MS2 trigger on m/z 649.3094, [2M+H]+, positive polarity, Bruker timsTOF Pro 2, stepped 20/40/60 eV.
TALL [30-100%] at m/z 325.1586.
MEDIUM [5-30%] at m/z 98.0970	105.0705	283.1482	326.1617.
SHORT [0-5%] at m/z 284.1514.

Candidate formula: C16H24N2O3S. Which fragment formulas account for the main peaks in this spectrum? 105.0705 C8H9+, 98.0970 C6H12N+. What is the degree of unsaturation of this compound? 6. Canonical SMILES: S(=O)(=O)(NCC1CCN(C(C)=O)CC1)c1cc(C)ccc1C.
